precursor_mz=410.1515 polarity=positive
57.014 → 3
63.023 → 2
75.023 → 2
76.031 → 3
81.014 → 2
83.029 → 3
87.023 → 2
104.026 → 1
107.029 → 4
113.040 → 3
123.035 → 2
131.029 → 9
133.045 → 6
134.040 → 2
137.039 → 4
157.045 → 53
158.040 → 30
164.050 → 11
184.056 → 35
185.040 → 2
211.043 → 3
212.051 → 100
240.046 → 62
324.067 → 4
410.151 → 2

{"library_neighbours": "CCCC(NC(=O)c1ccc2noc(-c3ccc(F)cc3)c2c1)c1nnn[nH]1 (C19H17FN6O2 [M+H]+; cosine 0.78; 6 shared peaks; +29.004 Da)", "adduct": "[M+H]+", "formula": "C22H20FN3O4", "fragments": "240.046 C14H7FNO2+, 212.051 C13H7FNO+, 184.056 C12H7FN+", "smiles": "c1c(F)ccc2nc(-c3ccc(C(=O)N4CCN(C(=O)C5(O)CC5)CC4)cc3)oc12", "instrument": "Orbitrap ID-X, MSn scans merged into one pseudo-MS2", "collision_energy": "NCE 20/30/40/60 merged"}
